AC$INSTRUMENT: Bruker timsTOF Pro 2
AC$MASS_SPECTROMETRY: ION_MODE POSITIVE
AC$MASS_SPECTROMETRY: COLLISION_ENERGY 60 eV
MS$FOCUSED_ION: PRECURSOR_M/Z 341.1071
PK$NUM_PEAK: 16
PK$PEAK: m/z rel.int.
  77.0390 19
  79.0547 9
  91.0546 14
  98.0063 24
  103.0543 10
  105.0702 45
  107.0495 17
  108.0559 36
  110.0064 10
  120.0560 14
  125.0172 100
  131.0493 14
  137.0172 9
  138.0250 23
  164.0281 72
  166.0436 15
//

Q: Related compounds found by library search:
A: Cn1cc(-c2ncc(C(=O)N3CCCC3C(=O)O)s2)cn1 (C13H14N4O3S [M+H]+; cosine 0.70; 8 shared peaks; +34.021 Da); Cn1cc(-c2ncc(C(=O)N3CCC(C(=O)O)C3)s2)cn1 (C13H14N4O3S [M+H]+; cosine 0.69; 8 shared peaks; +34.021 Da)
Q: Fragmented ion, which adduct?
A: [M+H]+
Q: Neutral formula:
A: C17H16N4O2S
Q: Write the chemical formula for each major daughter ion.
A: 166.0436 C7H8N3S+, 164.0281 C7H6N3S+, 138.0250 C6H6N2S+, 131.0493 C9H7O+, 125.0172 C5H5N2S+, 107.0495 C7H7O+, 105.0702 C8H9+, 77.0390 C6H5+
Q: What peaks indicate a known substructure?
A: 91.0546 = benzyl/tropylium; 77.0390 = phenyl
Q: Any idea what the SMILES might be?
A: Cn1cc(-c2ncc(C(=O)N3CCOc4ccccc4C3)s2)cn1
